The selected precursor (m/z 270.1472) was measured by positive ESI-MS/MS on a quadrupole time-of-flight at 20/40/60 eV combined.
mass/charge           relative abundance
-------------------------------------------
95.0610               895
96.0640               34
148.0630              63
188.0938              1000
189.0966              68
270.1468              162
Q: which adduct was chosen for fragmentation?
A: [M+H]+
Q: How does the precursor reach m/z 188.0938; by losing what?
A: C4H6N2
Q: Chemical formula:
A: C13H15N7
Q: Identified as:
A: 9-cyclopropyl-N-[(1-methyl-1H-pyrazol-4-yl)methyl]-9H-purin-6-amine
Q: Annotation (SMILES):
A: Cn1cc(CNc2ncnc3c2ncn3C2CC2)cn1
